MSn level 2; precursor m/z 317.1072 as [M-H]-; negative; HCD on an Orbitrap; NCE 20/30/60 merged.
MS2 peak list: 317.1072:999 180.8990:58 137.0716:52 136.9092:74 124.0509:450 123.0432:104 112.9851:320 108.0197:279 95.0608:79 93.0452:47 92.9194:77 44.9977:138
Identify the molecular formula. C15H18N4O2S. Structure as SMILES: CC(=O)Nc1cnn(C2CCN(C(=O)c3cc(C)cs3)C2)c1.
